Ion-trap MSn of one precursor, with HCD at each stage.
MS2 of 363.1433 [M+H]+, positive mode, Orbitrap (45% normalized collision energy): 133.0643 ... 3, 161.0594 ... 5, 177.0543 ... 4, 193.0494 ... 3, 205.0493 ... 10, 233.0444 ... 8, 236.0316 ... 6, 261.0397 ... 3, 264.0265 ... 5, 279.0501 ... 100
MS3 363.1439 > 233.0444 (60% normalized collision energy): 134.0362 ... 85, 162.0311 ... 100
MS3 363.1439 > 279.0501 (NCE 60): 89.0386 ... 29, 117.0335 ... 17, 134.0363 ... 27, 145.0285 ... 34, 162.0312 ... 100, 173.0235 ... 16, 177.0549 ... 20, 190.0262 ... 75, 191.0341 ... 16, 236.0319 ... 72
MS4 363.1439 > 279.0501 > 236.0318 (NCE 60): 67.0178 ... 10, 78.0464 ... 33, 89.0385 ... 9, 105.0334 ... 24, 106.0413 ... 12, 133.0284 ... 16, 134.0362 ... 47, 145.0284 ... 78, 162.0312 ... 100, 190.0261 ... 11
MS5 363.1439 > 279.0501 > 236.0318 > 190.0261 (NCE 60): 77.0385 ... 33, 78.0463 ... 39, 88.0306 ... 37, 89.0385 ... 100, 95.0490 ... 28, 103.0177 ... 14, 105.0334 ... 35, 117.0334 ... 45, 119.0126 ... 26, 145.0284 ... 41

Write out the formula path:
C19H23O7+ -(C7H14O2)-> C12H9O5+
C19H23O7+ -(C6H12)-> C13H11O7+ -(C2H3O)-> C11H8O6+ -(CH2O2)-> C10H6O4+
Which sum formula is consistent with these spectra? C19H22O7
Enter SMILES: CCCCCCOC(=O)c1cc(=O)c(O)c2c(O)c(O)c(OC)cc2c1
Name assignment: CU-CPT22
